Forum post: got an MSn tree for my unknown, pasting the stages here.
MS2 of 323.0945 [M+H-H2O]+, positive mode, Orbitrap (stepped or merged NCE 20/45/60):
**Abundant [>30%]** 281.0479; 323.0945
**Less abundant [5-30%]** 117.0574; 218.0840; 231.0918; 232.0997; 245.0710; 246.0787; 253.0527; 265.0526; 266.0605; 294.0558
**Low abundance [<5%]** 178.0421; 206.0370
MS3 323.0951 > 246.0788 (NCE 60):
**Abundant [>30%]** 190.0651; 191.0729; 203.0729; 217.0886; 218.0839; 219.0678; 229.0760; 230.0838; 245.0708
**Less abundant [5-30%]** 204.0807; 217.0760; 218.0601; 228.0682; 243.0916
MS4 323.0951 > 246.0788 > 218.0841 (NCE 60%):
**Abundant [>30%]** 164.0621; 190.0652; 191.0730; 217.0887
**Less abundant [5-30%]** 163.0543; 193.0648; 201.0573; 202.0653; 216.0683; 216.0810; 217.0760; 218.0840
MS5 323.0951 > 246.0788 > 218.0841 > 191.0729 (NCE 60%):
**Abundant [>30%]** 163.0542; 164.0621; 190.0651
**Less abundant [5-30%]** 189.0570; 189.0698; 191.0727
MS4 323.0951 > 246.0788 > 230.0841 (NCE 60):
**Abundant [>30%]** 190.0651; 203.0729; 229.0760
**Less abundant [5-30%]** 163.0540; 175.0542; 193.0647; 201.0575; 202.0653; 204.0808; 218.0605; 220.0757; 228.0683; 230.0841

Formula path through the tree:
C19H16ClN2O+ -(C3H6Cl)-> C16H10N2O+ -(CO)-> C15H10N2+ -(CHN)-> C14H9N+
C19H16ClN2O+ -(C3H6Cl)-> C16H10N2O+ -(O)-> C16H10N2+
FORMULA: C19H17ClN2O2
NAME: 5-chloro-1-propyl-3-hydroxy-1,3-dihydro-3,3'-(1'H,2H)-bisindol-2-one
SMILES: CCCN1C(=O)C(O)(c2c[nH]c3ccccc23)c2cc(Cl)ccc21
